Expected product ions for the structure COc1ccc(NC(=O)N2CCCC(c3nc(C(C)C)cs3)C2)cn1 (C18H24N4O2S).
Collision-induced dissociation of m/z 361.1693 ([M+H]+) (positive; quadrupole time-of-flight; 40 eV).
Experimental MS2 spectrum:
pic 119.0244 intensité 4 = C6H3N2O+,
pic 136.0270 intensité 11 = C6H4N2O2+,
pic 140.0535 intensité 5 = C7H10NS+,
pic 142.0690 intensité 6 = C7H12NS+,
pic 151.0505 intensité 100 = C7H7N2O2+,
pic 154.0689 intensité 13 = C8H12NS+,
pic 168.0844 intensité 4 = C9H14NS+,
pic 180.0847 intensité 2 = C10H14NS+,
pic 182.1001 intensité 28 = C10H16NS+,
pic 192.0849 intensité 3 = C11H14NS+,
pic 194.1004 intensité 9 = C11H16NS+,
pic 211.1266 intensité 25 = C11H19N2S+,
pic 220.0797 intensité 2 = C12H14NOS+,
pic 237.1058 intensité 20 = C12H17N2OS+
Ion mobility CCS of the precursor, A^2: 185.6
